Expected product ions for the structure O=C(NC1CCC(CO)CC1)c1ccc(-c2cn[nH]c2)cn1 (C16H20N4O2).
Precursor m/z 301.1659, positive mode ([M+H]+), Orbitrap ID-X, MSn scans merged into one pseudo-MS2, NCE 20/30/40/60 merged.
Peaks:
high (above 30% of base peak): m/z 190.0609 / 189.0769 [C9H9N4O+] / 162.0660 / 144.0555 [C8H6N3+] / 117.0446 [C7H5N2+] / 90.0337 [C6H4N+]
mid (5-30%): m/z 301.1659 [C16H21N4O2+] / 171.0664 [C9H7N4+] / 135.0552 [C7H7N2O+] / 95.0853 [C7H11+] / 67.0540 [C5H7+] / 63.0229 [C5H3+]
